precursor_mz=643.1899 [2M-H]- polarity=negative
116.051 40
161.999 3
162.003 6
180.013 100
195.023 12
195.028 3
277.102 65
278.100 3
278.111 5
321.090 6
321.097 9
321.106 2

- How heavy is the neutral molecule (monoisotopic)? 322.0987
- Formula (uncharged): C15H18N2O4S
- Which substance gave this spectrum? 1-(5-cyano-2-methylbenzenesulfonyl)-3-methylpiperidine-4-carboxylic acid
- Structure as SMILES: Cc1ccc(C#N)cc1S(=O)(=O)N1CCC(C(=O)O)C(C)C1
- Instrument: Bruker timsTOF Pro 2
- Collision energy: 60 eV
- CCS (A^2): 240.0
